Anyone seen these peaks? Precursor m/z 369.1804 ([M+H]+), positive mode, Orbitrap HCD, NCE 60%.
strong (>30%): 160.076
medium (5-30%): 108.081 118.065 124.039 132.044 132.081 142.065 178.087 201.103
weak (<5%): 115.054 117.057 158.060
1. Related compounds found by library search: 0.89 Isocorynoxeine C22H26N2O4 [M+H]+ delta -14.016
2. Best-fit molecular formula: C21H24N2O4
3. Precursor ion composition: C21H25N2O4+
4. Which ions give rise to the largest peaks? 178.087 C10H12NO2+, 160.076 C10H10NO+, 142.065 C10H8N+, 132.081 C9H10N+, 132.044 C8H6NO+
5. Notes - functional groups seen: ester, lactam, methoxy, tertiary amine, benzene ring, piperidine, pyrrolidine
6. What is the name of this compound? Mitraphylline
7. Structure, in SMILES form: COC(=O)C1=COC(C)C2CN3CCC4(C(=O)Nc5ccccc54)C3CC12
8. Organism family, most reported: Rubiaceae
